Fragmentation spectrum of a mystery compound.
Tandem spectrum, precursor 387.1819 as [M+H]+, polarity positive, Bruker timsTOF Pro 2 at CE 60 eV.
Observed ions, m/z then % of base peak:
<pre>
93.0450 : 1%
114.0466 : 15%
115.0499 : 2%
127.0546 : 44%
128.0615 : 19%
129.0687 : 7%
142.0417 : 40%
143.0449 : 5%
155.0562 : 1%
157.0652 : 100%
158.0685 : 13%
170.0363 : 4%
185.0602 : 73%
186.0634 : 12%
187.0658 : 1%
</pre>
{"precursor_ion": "C23H23N4O2+", "fragments": "185.0602 C12H9O2+, 157.0652 C11H9O+, 127.0546 C10H7+", "formula": "C23H22N4O2", "rdbe": "15", "smiles": "COc1ccc(C(=O)N2CCC(c3nnc4ccccn34)CC2)c2ccccc12"}
